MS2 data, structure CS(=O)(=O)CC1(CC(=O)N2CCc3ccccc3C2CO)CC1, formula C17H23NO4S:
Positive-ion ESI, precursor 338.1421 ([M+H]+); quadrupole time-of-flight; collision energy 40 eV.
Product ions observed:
146.0969 100 = C10H12N+ / 119.0861 73 = C9H11+ / 129.0705 71 = C10H9+ / 164.1074 43 = C10H14NO+ / 117.0703 28 = C9H9+ / 147.0479 28 = C6H11O2S+ / 190.0867 21 = C11H12NO2+ / 83.0499 16 = C5H7O+ / 147.0811 13 = C10H11O+ / 67.0551 12 = C5H7+ / 84.0574 10 = C5H8O+ / 81.0011 9 = CH5O2S+ / 132.0810 9 = C9H10N+ / 128.0624 9 = C10H8+ / 131.0735 8 = C9H9N+ / 144.0810 8 = C10H10N+
